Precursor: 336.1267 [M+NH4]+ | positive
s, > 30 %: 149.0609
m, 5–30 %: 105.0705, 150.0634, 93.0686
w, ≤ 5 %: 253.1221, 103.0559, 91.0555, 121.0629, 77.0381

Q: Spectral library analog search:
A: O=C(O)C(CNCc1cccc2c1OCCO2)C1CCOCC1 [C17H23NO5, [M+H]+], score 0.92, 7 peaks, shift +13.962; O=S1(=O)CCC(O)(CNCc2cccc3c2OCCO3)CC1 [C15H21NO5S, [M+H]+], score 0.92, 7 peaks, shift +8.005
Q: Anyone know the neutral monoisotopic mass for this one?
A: 318.0926
Q: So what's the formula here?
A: C17H18O4S
Q: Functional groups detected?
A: sulfone; benzene ring
Q: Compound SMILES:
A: Cc1ccccc1CS(=O)(=O)Cc1cccc2c1OCCO2
Q: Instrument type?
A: Bruker timsTOF Pro 2
Q: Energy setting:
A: 40 eV
Q: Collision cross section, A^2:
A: 177.5
